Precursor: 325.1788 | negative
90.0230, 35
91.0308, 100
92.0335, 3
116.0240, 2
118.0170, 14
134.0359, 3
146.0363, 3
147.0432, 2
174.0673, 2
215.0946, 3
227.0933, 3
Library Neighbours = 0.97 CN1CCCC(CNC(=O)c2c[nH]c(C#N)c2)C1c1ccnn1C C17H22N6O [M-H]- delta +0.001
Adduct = [M-H]-
Neutral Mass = 326.1855
Candidate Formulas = C15H31ClO5 (+0.2 ppm), C17H22N6O (+1.7 ppm), C21H26O3 (-6.5 ppm), C15H32Cl2N2O (-9.5 ppm); 33 CHNOPSFCl formulas within 10 ppm
Formula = C17H22N6O
Fragments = 134.0359 C6H4N3O-, 91.0308 C5H3N2-, 90.0230 C5H2N2-
Name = 4-cyano-N-{[(2R,3S)-1-methyl-2-(1-methyl-1H-pyrazol-5-yl)piperidin-3-yl]methyl}-1H-pyrrole-2-carboxamide
Smiles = CN1CCCC(CNC(=O)c2cc(C#N)c[nH]2)C1c1ccnn1C
Instrument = Bruker timsTOF Pro 2
Collision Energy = 60 eV
Ccs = 183.1
